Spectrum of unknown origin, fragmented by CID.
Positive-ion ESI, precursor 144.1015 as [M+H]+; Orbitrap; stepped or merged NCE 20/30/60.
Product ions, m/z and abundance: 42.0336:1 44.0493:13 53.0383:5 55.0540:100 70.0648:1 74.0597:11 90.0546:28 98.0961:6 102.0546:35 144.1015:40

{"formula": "C7H13NO2", "smiles": "CN(CC(=O)O)C1CCC1"}
